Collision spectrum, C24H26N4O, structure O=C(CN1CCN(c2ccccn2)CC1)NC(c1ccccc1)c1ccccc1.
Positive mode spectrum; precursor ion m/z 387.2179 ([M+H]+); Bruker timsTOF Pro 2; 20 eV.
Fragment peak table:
+++, above 30% of base peak | 167.086 [C13H11+] / 387.219 [C24H27N4O+]
++, 5-30% | 121.076 [C7H9N2+] / 176.119 [C10H14N3+]
+, below 5% | 219.125 [C11H15N4O+]
CCS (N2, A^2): 200.5
